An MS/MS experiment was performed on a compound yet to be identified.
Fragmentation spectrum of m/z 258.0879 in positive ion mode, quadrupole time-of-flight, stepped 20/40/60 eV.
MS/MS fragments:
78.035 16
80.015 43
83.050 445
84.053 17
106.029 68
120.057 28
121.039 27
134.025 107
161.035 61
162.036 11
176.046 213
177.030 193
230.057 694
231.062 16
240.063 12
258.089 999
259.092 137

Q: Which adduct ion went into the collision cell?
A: [M+H]+
Q: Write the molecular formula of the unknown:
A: C13H11N3O3
Q: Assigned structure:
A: O=c1[nH]c2cc(-c3noc(C4CCC4)n3)ccc2o1
